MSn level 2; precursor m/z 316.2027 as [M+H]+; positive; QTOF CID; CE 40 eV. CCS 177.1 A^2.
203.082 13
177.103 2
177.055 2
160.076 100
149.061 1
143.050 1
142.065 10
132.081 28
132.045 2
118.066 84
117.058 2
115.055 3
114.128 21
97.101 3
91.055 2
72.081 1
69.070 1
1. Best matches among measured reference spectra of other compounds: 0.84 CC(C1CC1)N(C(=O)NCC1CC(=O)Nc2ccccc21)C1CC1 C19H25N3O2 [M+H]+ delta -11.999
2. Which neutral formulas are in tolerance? C18H25N3O2 (+2.4 ppm), C11H22FN9O (+7.3 ppm), C15H29N3O2S (-8.3 ppm), C13H23F2N7 (-9.1 ppm); 18 CHNOPSFCl formulas within 10 ppm
3. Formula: C18H25N3O2
4. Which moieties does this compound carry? lactam, urea, benzene ring
5. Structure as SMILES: CCCC1(CNC(=O)NCC2CC(=O)Nc3ccccc32)CC1
